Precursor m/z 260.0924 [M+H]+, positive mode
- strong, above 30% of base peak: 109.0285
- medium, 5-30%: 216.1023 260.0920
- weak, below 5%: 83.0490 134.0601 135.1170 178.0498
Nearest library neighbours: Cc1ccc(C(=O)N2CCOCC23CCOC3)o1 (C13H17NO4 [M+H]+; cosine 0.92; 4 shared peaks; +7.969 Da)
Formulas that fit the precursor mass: C9H16F3NO2S (-1.0 ppm), C14H13NO4 (+2.6 ppm), C9H14ClN5O2 (+5.9 ppm), C9H19F2NOS2 (-9.6 ppm), C14H14ClN3 (-9.7 ppm); 22 CHNOPSFCl formulas within 10 ppm
Formula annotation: C14H13NO4
Key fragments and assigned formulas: 216.1023 C13H14NO2+; 109.0285 C6H5O2+; 83.0490 C5H7O+
Any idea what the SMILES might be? Cc1cc(NC(=O)c2ccoc2C)ccc1C(=O)O
Proper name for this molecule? 2-methyl-4-(2-methylfuran-3-amido)benzoic acid
MS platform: Bruker timsTOF Pro 2
Collision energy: 20/40/60 eV combined
Collision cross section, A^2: 160.7
